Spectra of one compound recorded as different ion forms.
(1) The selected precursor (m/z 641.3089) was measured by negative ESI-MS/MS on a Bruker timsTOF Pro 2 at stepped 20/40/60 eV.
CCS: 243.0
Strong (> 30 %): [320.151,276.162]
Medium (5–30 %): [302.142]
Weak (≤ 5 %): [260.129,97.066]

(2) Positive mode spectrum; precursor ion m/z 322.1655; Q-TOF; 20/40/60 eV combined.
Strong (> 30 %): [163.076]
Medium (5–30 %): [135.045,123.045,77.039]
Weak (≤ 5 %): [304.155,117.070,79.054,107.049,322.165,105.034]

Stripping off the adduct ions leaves 321.1581 from 641.3089 as [2M-H]-, 321.1582 from 322.1655 as [M+H]+.
Question: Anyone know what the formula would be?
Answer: C17H23NO5
Question: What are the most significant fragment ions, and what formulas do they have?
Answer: from the [M+H]+ precursor, 304.155 C17H22NO4+; 163.076 C10H11O2+; 135.045 C8H7O2+; 123.045 C7H7O2+; 77.039 C6H5+
Question: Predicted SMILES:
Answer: CC(C)(CC(=O)O)CC(=O)NCc1ccc2c(c1)OCCCO2
